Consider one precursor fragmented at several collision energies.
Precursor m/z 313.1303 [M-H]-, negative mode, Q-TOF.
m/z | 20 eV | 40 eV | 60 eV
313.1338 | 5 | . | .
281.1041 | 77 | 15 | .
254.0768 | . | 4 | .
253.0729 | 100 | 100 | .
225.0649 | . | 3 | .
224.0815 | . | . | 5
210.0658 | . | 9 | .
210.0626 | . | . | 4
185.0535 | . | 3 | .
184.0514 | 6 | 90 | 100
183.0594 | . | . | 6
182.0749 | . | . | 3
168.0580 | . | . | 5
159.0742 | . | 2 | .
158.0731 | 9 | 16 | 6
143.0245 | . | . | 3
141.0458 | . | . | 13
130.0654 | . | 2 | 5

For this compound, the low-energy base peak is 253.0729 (C13H9N4O2-) and the high-energy base peak is 184.0514 (C10H6N3O-).
{"formula": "C16H18N4O3", "smiles": "COC(=O)N1CCCC1C(=O)Nc1ccc(-c2cc[nH]n2)cc1"}
